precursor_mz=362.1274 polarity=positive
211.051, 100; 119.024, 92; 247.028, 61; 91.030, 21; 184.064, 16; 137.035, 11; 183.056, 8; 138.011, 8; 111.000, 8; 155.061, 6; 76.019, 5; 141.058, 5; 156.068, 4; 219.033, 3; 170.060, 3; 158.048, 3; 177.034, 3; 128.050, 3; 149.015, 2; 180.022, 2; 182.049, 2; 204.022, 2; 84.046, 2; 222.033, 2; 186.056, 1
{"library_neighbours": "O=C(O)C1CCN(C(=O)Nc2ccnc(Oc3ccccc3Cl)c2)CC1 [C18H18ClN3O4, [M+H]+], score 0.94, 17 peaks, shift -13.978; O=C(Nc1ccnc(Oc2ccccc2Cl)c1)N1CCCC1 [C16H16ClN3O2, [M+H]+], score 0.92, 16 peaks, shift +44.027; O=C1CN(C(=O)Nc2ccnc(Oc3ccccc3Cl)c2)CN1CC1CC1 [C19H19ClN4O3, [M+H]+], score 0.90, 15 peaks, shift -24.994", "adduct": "[M+H]+", "candidate_formulas": "C18H20ClN3O3 (+2.2 ppm), C19H15N5O3 (+7.3 ppm), C16H19ClF3N3O (+9.0 ppm); 89 CHNOPSFCl formulas within 10 ppm", "formula": "C18H20ClN3O3", "precursor_ion": "C18H21ClN3O3+", "smiles": "CC1CN(C(=O)Nc2ccnc(Oc3ccccc3Cl)c2)CC(C)O1", "instrument": "Bruker timsTOF Pro 2", "collision_energy": "60 eV", "ccs": "189.6"}
